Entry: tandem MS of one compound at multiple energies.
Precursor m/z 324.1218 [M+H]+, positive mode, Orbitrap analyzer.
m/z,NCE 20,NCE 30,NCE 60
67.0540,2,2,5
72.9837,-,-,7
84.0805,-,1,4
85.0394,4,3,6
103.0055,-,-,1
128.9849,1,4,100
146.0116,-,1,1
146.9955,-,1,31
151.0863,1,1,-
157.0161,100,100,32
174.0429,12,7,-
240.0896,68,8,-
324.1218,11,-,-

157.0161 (C6H6ClN2O+) is most intense at low collision energy but is overtaken by 128.9849 (C4H2ClN2O+) at high collision energy.
1. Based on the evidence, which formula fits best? C14H18ClN5O2
2. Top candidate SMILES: c1(Cl)cnn(CC)c1C(=O)NC1CCCC1Oc1cn[nH]c1
